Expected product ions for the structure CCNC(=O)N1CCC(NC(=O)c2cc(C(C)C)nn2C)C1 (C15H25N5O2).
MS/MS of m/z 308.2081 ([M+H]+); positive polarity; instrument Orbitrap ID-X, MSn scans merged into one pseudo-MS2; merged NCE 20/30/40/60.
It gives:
54.034 7 C3H4N+
55.054 3 C4H7+
70.065 13 C4H8N+
80.049 2 C5H6N+
81.045 10 C4H5N2+
83.060 4 C4H7N2+
108.068 8 C6H8N2+
109.040 6 C5H5N2O+
150.103 12 C8H12N3+
151.087 98 C8H11N2O+
154.074 4 C7H10N2O2+
169.097 3 C8H13N2O2+
221.104 5 C10H13N4O2+
237.171 53 C12H21N4O+
263.150 100 C13H19N4O2+
308.208 9 C15H26N5O2+
